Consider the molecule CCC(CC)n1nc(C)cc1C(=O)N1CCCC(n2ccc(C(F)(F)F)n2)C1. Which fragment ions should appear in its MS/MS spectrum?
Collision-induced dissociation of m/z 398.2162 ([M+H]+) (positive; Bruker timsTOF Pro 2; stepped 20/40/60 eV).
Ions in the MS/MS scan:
w, up to 5% at m/z 138.067 [C6H8N3O+], 308.133 [C14H16F2N5O+].
m, 5 to 30% at m/z 84.082 [C5H10N+], 192.114 [C10H14N3O+], 220.107 [C9H13F3N3+], 288.127 [C14H15FN5O+].
s, over 30% at m/z 109.041 [C5H5N2O+], 328.140 [C14H17F3N5O+], 398.217 [C19H27F3N5O+].
Ion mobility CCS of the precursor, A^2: 187.2
